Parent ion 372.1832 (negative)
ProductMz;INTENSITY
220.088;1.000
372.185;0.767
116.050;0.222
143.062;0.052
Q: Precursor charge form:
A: [M-H]-
Q: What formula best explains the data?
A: C22H23N5O
Q: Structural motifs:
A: amide, tertiary amine, benzene ring, pyridine, piperidine, pyrazole
Q: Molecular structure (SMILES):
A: O=C(NC1CN2CCC1CC2)c1cn(-c2ccccc2)nc1-c1cccnc1
Q: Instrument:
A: Bruker timsTOF Pro 2
Q: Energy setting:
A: 20/40/60 eV combined
Q: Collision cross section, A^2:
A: 200.3
